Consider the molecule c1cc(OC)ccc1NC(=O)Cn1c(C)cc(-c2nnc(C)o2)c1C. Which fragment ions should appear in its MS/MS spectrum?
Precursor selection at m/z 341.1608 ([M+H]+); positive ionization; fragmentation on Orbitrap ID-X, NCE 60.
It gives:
BIG PEAKS (over 30%)	122.059; 136.075; 285.123
MID-SIZE PEAKS (5 to 30%)	106.065; 133.076; 134.059; 147.091; 149.070; 162.054; 164.070; 190.097; 270.100
SMALL PEAKS (up to 5%)	107.072; 121.064; 121.075; 133.052
